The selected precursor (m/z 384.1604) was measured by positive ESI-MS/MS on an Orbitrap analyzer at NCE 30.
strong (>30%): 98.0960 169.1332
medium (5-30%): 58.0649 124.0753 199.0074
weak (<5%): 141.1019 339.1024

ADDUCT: [M+H]+
PRECURSOR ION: C19H28Cl2N3O+
FORMULA: C19H27Cl2N3O
GROUPS: tertiary amine; urea; benzene ring; piperidine; aryl chloride
SMILES: CN(C)CC1CCN(C(=O)NCC2CC2c2ccc(Cl)cc2Cl)CC1
